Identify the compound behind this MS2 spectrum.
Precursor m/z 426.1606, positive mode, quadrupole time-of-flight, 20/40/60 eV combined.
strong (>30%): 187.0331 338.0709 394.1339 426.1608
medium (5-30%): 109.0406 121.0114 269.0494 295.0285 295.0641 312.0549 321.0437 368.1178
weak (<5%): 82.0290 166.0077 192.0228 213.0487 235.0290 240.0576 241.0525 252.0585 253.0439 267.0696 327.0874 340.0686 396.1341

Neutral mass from [M+H]+: 426.1606 - 1.0073 = 425.1533 Da.
Mass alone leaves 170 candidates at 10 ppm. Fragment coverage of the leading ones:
C16H27NO12 0.0 ppm, 83%
C12H24ClN9O6 -1.1 ppm, 88%
C22H29Cl2NO3 +2.1 ppm, 86%
C18H22ClF2N7O -2.2 ppm, 77%
C21H23N5O3S +2.7 ppm, 94%
The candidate C21H23N5O3S wins on explained fragment intensity; error +2.7 ppm, RDBE 13.
Fragments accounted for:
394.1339 C20H20N5O2S+, loss of methanol (CH4O)
368.1178 C18H18N5O2S+, loss of C3H6O
338.0709 C16H12N5O2S+, loss of C5H12O
312.0549 C14H10N5O2S+, loss of C7H14O
295.0285 C14H7N4O2S+, loss of C7H17NO
Substructure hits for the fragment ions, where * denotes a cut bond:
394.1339 *CCn1c(-c2csc(-c3ccccc3)n2)nc2c1c(=O)[nH]c(=O)n2CCCC
368.1178 *n1c(-c2csc(-c3ccccc3)n2)nc2c1c(=O)[nH]c(=O)n2CCCC
312.0549 *n1c(-c2csc(-c3ccccc3)n2)nc2c1c(=O)[nH]c(=O)n2*
Solution: 3-butyl-7-(2-methoxyethyl)-8-(2-phenyl-1,3-thiazol-4-yl)-2,3,6,7-tetrahydro-1H-purine-2,6-dione (C21H23N5O3S), SMILES CCCCn1c(=O)[nH]c(=O)c2c1nc(-c1csc(-c3ccccc3)n1)n2CCOC.
